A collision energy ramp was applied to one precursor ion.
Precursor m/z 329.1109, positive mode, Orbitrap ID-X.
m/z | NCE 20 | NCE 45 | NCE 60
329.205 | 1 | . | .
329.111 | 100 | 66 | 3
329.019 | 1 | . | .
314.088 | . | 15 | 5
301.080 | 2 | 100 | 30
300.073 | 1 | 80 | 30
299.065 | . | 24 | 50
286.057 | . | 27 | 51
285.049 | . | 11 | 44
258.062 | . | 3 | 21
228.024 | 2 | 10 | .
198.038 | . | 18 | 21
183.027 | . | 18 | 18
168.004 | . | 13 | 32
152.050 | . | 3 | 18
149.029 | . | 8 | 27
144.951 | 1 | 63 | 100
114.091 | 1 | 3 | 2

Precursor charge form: [M+H]+. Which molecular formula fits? C18H17FN2OS. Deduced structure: c1(-c2csc(=Nc3ccccc3)n2CC)ccc(OC)c(F)c1.
